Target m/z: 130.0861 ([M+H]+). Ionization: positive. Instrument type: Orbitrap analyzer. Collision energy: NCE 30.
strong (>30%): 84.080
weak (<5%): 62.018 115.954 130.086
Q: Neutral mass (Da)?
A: 129.0790
Q: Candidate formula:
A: C6H11NO2
Q: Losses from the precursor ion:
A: CH2O2 (formic acid (or H2O + CO)) to 84.080
Q: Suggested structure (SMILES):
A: N1CCC(C)C1C(=O)O
